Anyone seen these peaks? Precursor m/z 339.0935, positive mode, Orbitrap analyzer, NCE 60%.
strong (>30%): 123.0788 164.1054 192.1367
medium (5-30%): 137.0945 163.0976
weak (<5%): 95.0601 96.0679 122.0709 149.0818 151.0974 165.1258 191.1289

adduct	[M+H]+
neutral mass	338.0871
fragments	192.1367 C10H16N4+; 191.1289 C10H15N4+; 164.1054 C8H12N4+; 163.0976 C8H11N4+; 137.0945 C7H11N3+; 123.0788 C6H9N3+
formula	C14H18N4O2S2
rdbe	8
groups	aniline nitrogen, sulfonamide, pyrrolidine, thiophene, pyrimidine
smiles	Cc1nc(N2CCCC2)nc(C)c1NS(=O)(=O)c1cccs1
